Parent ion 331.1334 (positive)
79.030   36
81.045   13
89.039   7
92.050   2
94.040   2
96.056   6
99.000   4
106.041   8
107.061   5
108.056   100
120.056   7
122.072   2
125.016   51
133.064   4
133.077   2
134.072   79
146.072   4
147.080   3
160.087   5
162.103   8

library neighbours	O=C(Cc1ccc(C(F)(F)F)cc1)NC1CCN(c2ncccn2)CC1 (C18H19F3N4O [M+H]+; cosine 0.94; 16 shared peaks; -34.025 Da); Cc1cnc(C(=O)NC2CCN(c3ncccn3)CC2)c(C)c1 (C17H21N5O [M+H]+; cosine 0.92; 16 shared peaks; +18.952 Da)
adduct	[M+H]+
candidate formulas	C10H22N2O10 (-4.0 ppm), C17H19ClN4O (+4.2 ppm), C16H20F2O5 (-5.3 ppm), C15H15FN6O2 (+6.3 ppm), C11H24ClFN4O2S (-9.5 ppm); 62 CHNOPSFCl formulas within 10 ppm
formula	C17H19ClN4O
smiles	O=C(Cc1ccc(Cl)cc1)NC1CCN(c2ncccn2)CC1
name	2-(4-chlorophenyl)-N-[1-(pyrimidin-2-yl)piperidin-4-yl]acetamide
instrument	Bruker timsTOF Pro 2
collision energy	60 eV
ccs	174.8
